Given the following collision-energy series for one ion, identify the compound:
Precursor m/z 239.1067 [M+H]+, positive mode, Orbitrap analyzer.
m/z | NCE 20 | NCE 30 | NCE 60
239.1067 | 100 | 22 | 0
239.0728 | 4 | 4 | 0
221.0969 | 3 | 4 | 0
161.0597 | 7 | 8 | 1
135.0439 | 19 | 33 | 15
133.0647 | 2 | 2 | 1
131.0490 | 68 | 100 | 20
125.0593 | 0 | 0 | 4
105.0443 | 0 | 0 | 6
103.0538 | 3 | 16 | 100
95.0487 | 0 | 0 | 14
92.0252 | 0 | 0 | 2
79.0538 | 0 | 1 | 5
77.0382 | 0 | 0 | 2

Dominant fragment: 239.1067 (C16H15O2+) at low energy, 103.0538 (C8H7+) at high energy.
Fragment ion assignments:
135.0439 C8H7O2+, 131.0490 C9H7O+, 103.0538 C8H7+, 95.0487 C6H7O+
Formula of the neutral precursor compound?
C16H14O2
Give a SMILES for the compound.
c1cc(OC)ccc1C(=O)C=Cc1ccccc1
Identified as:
4'-Methoxychalcone
